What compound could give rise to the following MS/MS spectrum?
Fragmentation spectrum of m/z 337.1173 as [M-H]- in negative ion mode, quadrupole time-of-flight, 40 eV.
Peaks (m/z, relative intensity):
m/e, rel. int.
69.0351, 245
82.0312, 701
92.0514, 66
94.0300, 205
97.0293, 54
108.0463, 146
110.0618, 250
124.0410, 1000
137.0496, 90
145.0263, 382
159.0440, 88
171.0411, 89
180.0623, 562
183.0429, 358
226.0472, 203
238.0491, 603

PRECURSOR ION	C17H16F3N2O2-
FRAGMENTS	183.0429 C10H6F3-; 180.0623 C10H8F2N-; 145.0263 C7H4F3-; 124.0410 C6H6NO2-; 94.0300 C5H4NO-; 69.0351 C4H5O-
FORMULA	C17H17F3N2O2
NAME	2-(3,5-dimethyl-1,2-oxazol-4-yl)-N-[(1R,2S)-2-[4-(trifluoromethyl)phenyl]cyclopropyl]acetamide
SMILES	FC(F)(F)c1ccc(C2CC2NC(=O)Cc2c(C)noc2C)cc1
